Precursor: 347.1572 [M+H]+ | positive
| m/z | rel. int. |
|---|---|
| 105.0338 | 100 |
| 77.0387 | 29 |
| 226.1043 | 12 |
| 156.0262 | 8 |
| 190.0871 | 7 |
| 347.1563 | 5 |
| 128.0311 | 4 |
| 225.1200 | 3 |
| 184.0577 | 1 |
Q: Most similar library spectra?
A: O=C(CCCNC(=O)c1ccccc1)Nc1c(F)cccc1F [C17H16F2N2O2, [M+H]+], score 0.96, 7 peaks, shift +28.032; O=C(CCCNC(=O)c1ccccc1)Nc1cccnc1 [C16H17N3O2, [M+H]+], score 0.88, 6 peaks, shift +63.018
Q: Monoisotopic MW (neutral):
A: 346.1493
Q: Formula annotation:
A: C19H20F2N2O2
Q: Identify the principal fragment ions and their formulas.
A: 226.1043 C12H14F2NO+; 190.0871 C11H12NO2+; 156.0262 C7H4F2NO+; 128.0311 C6H4F2N+; 105.0338 C7H5O+; 77.0387 C6H5+
Q: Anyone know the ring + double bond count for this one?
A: 10
Q: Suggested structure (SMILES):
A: c1ccccc1C(=O)NCCCC(=O)N(CC)c1ccc(F)c(F)c1
Q: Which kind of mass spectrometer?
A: Bruker timsTOF Pro 2
Q: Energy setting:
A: stepped 20/40/60 eV
Q: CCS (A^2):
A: 183.3
